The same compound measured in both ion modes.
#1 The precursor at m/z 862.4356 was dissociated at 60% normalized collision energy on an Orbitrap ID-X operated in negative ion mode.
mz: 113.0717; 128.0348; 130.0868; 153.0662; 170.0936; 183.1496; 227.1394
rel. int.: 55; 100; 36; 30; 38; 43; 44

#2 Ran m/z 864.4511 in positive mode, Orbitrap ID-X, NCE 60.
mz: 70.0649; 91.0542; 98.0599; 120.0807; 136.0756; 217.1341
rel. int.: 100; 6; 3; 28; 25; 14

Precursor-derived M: 863.4429 from 862.4356 as [M-H]-, 863.4438 from 864.4511 as [M+H]+.
Q: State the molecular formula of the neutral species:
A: C44H61N7O11
Q: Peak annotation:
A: from the [M+H]+ precursor, 217.1341 C13H17N2O+; 136.0756 C8H10NO+; 120.0807 C8H10N+; 91.0542 C7H7+; 70.0649 C4H8N+
Q: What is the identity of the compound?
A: H-Tyr-Pro-Phe-Val-Glu-Pro-Ile-OH
Q: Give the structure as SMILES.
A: CCC(C)C(NC(=O)C1CCCN1C(=O)C(CCC(=O)O)NC(=O)C(NC(=O)C(Cc1ccccc1)NC(=O)C1CCCN1C(=O)C(N)Cc1ccc(O)cc1)C(C)C)C(=O)O
